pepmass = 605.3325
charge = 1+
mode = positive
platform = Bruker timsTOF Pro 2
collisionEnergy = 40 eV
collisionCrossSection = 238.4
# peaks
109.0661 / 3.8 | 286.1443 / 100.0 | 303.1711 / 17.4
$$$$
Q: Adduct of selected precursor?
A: [2M+H]+
Q: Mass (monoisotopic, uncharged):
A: 302.1630
Q: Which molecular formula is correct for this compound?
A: C17H22N2O3
Q: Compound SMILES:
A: NC(=O)C1CCCCC1NC(=O)C1CCOc2ccccc21
